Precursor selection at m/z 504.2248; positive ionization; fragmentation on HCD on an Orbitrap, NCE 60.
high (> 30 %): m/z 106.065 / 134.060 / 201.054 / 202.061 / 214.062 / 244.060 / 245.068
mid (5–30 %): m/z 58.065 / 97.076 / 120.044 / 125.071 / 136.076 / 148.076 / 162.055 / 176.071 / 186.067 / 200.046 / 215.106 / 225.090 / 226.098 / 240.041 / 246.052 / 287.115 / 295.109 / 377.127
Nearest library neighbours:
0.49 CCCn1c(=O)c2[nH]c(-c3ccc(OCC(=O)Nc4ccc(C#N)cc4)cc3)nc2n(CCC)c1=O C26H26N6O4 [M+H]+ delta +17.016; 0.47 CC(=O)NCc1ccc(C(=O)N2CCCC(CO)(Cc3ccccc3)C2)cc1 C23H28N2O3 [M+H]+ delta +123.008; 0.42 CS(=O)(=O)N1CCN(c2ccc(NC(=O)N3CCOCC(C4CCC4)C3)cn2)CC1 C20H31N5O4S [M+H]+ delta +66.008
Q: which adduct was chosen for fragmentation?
[M+H]+
Which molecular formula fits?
C27H29N5O5
Assigned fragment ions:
202.061 C10H8N3O2+, 134.060 C8H8NO+, 106.065 C7H8N+
State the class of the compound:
Organooxygen compounds / Carbonyl compounds
What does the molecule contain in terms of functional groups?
amide; ketone; benzene ring; imidazole; pyrimidine
Annotated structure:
CCCn1c(=O)c2[nH]c(-c3ccc(OCC(=O)Nc4ccc(C(C)=O)cc4)cc3)nc2n(CCC)c1=O
